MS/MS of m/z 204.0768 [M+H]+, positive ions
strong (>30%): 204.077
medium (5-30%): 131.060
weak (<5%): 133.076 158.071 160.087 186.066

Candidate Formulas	C10H9N3O2 (+0.2 ppm), C7H13ClF3N (+3.3 ppm), C5H10ClN7 (+4.4 ppm); 4 CHNOPSFCl formulas within 5 ppm
Formula	C10H9N3O2
Neutral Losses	H2O (water) to 186.066; CH2O2 (formic acid (or H2O + CO)) to 158.071
Smiles	n1ccc(C2CC2)n2nc(C(=O)O)cc12
Instrument	Orbitrap ID-X
Collision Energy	NCE 20
